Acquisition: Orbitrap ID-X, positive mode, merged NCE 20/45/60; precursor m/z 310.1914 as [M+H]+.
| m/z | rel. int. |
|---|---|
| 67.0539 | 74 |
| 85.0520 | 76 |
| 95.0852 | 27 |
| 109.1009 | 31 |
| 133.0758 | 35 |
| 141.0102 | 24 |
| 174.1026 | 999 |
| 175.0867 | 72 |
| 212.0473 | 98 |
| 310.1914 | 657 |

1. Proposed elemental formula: C19H23N3O
2. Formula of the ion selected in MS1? C19H24N3O+
3. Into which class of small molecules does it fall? Diazanaphthalenes / Benzodiazines
4. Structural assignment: Cc1nc2ccc(NC(=O)CC3CC4CCC3C4)cc2nc1C
